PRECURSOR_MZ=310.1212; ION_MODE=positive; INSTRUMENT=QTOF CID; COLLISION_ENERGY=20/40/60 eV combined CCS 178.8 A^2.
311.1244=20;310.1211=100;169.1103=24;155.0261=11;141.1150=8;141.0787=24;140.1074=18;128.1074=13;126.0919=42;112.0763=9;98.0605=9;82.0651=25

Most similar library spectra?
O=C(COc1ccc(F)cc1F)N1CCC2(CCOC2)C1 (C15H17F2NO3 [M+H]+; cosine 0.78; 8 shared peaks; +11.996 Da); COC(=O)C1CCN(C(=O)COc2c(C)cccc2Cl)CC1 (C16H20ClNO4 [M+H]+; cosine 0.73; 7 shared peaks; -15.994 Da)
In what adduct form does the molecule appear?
[M+H]+
Neutral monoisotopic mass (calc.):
309.1132
Formulas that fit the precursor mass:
C16H20ClNO3 (+2.4 ppm), C11H21Cl2N5O (+5.2 ppm), C11H17F6NO2 (-7.8 ppm), C19H16FNO2 (-8.4 ppm); 38 CHNOPSFCl formulas within 10 ppm
What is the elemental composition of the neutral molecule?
C16H20ClNO3
Identify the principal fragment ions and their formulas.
169.1103 C9H15NO2+, 141.0787 C7H11NO2+, 140.1074 C8H14NO+, 126.0919 C7H12NO+, 82.0651 C5H8N+
What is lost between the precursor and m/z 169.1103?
C7H6ClO
Structure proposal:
C1OCCC12CCN(C(=O)COc1ccc(Cl)cc1C)C2
